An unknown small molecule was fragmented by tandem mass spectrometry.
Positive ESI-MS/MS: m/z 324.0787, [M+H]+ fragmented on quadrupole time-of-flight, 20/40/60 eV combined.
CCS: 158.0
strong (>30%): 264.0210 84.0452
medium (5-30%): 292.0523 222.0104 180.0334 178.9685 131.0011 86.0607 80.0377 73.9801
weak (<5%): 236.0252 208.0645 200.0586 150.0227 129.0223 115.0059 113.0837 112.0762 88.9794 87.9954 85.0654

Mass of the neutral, [M+H]+ basis: 324.0787 - 1.0073 = 323.0714 Da
76 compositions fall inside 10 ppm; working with C11H18ClN3O4S (+2.4 ppm; RDBE 4).
Explaining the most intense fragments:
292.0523 C10H15ClN3O3S+, loss of methanol (CH4O)
264.0210 C8H11ClN3O3S+, loss of C3H8O
222.0104 C6H9ClN3O2S+, loss of C5H10O2
178.9685 C4H4ClN2O2S+, loss of C7H15NO2
86.0607 C4H8NO+, loss of C7H11ClN2O3S
84.0452 C4H6NO+, loss of C7H13ClN2O3S
80.0377 C4H4N2+, loss of C7H15ClNO4S
Fragment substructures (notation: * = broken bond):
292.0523 *CCC1COCCN1S(=O)(=O)c1c(Cl)cnn1C
264.0210 *C1COCCN1S(=O)(=O)c1c(Cl)cnn1C
222.0104 *CCN(*)S(=O)(=O)c1c(Cl)cnn1C
178.9685 *S(=O)(=O)c1c(Cl)cnn1C
It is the C11H18ClN3O4S compound drawn as COCCC1COCCN1S(=O)(=O)c1c(Cl)cnn1C.
